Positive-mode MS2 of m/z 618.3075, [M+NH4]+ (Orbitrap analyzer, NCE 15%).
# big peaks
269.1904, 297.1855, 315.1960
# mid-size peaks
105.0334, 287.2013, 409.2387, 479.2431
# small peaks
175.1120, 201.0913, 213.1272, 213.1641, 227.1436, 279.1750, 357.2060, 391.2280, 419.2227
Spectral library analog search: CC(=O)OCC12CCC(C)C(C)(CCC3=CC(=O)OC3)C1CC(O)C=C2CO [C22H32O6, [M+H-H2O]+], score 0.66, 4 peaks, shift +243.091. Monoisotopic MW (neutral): 600.2723. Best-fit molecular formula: C36H40O8. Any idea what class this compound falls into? Diterpenoids. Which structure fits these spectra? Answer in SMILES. CC(=O)OC12CC(C)C(OC(=O)c3ccccc3)C1C=C(C)C(OC(=O)c1ccccc1)CC(=O)C(C)(C)C=CC(C)C2=O.
